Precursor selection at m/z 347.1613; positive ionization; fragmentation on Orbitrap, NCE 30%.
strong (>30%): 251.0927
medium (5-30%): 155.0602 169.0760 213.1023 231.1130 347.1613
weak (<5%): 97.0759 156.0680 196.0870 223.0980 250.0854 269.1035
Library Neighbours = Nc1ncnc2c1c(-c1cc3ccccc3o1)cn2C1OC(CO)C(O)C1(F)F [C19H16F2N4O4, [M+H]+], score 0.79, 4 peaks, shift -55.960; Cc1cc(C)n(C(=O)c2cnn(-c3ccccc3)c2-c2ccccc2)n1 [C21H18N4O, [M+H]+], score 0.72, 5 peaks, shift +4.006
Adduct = [M+H]+
Neutral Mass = 346.1542
Candidate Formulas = C19H18N6O (-0.5 ppm), C19H26N2S2 (+0.8 ppm), C14H29F2O3PS (-0.8 ppm), C9H24FN6O5P (+3.0 ppm), C14H18F4N6 (+3.2 ppm); 33 CHNOPSFCl formulas within 5 ppm
Formula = C19H18N6O
Fragments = 251.0927 C14H11N4O+; 213.1023 C13H13N2O+; 169.0760 C11H9N2+; 97.0759 C5H9N2+
Smiles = Cc1cc(C)n(Cc2cccc(C(=O)Nc3cn4cccnc4n3)c2)n1
